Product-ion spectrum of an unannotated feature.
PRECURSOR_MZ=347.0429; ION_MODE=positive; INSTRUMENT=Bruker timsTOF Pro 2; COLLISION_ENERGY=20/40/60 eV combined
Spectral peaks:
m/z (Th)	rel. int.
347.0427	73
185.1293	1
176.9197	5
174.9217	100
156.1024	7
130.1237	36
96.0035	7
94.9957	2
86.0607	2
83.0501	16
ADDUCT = [M+H]+
FORMULA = C13H19BrN2O2S
GROUPS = urea, thiophene, aryl bromide
SMILES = CCN(CC1CCOC1)C(=O)NCc1cc(Br)cs1
NAME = 1-[(4-bromothiophen-2-yl)methyl]-3-ethyl-3-[(oxolan-3-yl)methyl]urea
